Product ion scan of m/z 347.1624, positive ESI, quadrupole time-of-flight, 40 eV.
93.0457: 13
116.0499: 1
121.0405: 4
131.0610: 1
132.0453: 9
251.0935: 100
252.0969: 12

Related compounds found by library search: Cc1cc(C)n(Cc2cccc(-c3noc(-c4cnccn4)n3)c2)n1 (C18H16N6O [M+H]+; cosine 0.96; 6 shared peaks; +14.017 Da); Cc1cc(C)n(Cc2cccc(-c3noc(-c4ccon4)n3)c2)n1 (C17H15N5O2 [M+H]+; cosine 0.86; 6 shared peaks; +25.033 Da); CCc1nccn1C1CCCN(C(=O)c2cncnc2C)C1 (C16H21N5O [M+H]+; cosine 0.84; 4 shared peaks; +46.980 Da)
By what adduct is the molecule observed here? [M+H]+
Neutral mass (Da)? 346.1542
So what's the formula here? C19H18N6O
Compound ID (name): 2-(3-{3-[(3,5-dimethyl-1H-pyrazol-1-yl)methyl]phenyl}-1,2,4-oxadiazol-5-yl)-5-methylpyrazine
Putative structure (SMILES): Cc1cnc(-c2nc(-c3cccc(Cn4nc(C)cc4C)c3)no2)cn1
